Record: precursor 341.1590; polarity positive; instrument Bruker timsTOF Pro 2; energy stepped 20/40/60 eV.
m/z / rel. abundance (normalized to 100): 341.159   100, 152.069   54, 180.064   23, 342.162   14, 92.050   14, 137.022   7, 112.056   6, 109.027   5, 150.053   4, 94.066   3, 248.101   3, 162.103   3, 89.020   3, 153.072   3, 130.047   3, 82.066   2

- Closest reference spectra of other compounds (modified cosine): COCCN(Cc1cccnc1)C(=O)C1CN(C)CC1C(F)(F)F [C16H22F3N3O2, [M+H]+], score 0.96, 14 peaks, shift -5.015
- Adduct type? [M+H]+
- Formula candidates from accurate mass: C8H21ClF4N8 (+1.0 ppm), C16H19F3N4O (+1.8 ppm), C10H21FN6O6 (+3.1 ppm); 49 CHNOPSFCl formulas within 10 ppm
- Deduce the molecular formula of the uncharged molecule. C16H19F3N4O
- Calculated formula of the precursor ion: C16H20F3N4O+
- What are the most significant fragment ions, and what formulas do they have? 180.064 C7H9F3NO+; 152.069 C6H9F3N+; 150.053 C6H7F3N+; 137.022 C5H4F3O+; 109.027 C4H4F3+
- Neutral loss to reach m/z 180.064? C9H11N3
- Any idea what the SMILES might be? C1C(C(=O)N(CCC#N)Cc2cccnc2)C(C(F)(F)F)CN1C
